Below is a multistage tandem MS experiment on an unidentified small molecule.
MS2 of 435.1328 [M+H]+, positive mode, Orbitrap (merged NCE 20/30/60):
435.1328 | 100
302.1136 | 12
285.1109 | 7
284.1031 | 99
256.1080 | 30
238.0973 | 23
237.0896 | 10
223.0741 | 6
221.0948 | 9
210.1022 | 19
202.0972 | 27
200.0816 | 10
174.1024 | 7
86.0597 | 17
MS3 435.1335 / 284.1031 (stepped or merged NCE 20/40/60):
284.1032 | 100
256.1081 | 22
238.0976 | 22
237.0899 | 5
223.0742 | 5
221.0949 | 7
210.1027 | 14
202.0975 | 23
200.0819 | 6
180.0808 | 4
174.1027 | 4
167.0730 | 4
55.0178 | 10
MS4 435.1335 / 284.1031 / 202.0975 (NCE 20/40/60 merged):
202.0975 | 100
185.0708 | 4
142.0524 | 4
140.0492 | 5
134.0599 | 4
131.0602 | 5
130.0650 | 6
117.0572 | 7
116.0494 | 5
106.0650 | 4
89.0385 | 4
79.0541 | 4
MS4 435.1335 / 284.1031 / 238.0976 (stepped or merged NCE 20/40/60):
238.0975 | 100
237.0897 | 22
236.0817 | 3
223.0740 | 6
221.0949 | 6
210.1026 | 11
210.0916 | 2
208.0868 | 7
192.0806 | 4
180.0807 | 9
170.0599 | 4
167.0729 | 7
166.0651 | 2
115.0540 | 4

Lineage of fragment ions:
C19H23N4O6S+, minus C4H9NO3S gives C15H14N3O3+, minus C4H2O2 gives C11H12N3O+
C19H23N4O6S+, minus C4H9NO3S gives C15H14N3O3+, minus CH2O2 gives C14H12N3O+
Q: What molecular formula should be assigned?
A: C19H22N4O6S
Q: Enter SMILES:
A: COc1ccc(-c2c(C)nn3c2NC(=O)CCC3=O)cc1S(=O)(=O)N1CCOCC1
Q: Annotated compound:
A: 3-[4-METHOXY-3-(MORPHOLINE-4-SULFONYL)PHENYL]-2-METHYL-4H,5H,6H,7H,8H-PYRAZOLO[1,5-A][1,3]DIAZEPINE-5,8-DIONE
